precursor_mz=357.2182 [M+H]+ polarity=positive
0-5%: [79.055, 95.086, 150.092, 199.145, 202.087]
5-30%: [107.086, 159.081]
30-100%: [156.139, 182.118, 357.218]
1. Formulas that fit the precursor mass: C21H28N2O3 (+2.6 ppm), C13H33ClN6OS (-4.4 ppm), C26H28O (-8.7 ppm); 41 CHNOPSFCl formulas within 10 ppm
2. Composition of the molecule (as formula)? C21H28N2O3
3. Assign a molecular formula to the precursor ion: C21H29N2O3+
4. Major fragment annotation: 199.145 C10H19N2O2+; 182.118 C10H16NO2+; 159.081 C11H11O+; 156.139 C9H18NO+; 107.086 C8H11+; 95.086 C7H11+; 79.055 C6H7+
5. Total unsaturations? 9
6. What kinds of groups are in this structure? methoxy, urea, benzene ring, furan
7. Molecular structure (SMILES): COCC1(C2CCC2)CN(C(=O)NCCc2c(C)oc3ccccc23)C1
8. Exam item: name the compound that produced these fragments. 3-cyclobutyl-3-(methoxymethyl)-N-[2-(2-methyl-1-benzofuran-3-yl)ethyl]azetidine-1-carboxamide
9. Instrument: Bruker timsTOF Pro 2
10. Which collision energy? 20 eV
11. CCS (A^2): 185.3
